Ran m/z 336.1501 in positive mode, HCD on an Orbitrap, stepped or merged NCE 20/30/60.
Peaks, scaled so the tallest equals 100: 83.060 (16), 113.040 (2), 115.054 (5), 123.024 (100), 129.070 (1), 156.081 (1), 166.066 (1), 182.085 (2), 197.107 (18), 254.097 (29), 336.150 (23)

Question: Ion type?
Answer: [M+H]+
Question: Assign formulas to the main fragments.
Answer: 254.097 C16H13FNO+; 197.107 C13H13N2+; 123.024 C7H4FO+; 115.054 C9H7+; 83.060 C4H7N2+
Question: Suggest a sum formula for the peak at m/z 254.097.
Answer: C16H13FNO+
Question: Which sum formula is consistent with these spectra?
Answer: C20H18FN3O
Question: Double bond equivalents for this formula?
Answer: 13
Question: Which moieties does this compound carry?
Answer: amide; benzene ring; pyrazole; aryl fluoride
Question: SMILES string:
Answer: Cn1cc(C2CN(C(=O)c3ccccc3F)Cc3ccccc32)cn1
